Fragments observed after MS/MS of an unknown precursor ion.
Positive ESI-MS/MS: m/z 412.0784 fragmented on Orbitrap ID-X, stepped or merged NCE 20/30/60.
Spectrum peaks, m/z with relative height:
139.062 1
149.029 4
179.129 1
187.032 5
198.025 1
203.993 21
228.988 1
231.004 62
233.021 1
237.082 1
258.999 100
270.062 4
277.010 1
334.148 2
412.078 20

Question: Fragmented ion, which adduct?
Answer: [M+H]+
Question: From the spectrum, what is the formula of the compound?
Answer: C20H17N3O3S2
Question: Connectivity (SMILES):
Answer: c1(C(=O)Nc2cc(OC)ccc2OC)sc2nc(-c3cccs3)ccc2c1N
Question: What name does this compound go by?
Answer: 3-amino-N-(2,5-dimethoxyphenyl)-6-(2-thienyl)thieno[2,3-b]pyridine-2-carboxamide
